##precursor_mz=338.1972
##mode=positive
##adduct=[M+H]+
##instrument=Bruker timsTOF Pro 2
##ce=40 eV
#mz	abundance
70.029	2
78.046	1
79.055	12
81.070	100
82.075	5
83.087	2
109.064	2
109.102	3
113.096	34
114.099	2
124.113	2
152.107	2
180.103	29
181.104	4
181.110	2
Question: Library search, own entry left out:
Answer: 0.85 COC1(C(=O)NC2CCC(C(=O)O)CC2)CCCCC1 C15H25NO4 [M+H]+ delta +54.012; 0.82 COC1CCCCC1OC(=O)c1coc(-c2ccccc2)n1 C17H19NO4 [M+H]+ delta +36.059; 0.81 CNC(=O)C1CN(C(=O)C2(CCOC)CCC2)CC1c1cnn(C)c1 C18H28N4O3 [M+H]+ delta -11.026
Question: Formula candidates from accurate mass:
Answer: C15H28FNO6 (-0.4 ppm), C18H27NO5 (+3.0 ppm), C16H29F2NO2S (+3.6 ppm), C15H29ClFN3O2 (-9.8 ppm); 21 CHNOPSFCl formulas within 10 ppm
Question: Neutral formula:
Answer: C18H27NO5
Question: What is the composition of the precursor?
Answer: C18H28NO5+
Question: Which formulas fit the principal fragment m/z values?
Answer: 180.103 C10H14NO2+, 113.096 C7H13O+, 81.070 C6H9+, 79.055 C6H7+
Question: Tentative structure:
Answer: C1CCCC2C(=O)N(C(C)C(=O)OC3CCCC(OC)C3)C(=O)C12
